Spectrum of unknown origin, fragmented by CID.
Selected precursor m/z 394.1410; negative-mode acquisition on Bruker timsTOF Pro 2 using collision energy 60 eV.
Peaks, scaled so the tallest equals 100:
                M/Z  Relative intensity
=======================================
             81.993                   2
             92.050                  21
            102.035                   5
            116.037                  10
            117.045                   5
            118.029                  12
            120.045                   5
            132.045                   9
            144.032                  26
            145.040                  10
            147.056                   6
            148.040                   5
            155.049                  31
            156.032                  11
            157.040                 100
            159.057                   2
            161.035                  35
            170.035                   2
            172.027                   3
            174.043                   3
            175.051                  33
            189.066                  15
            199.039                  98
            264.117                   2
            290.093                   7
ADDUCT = [M-H]-
FORMULA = C21H21N3O5
SMILES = c1(=O)[nH]c2ccccc2c(=O)n1CC(=O)N(CCC(=O)OC)Cc1ccccc1
NAME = methyl 3-[N-benzyl-2-(2,4-dioxo-1,2,3,4-tetrahydroquinazolin-3-yl)acetamido]propanoate
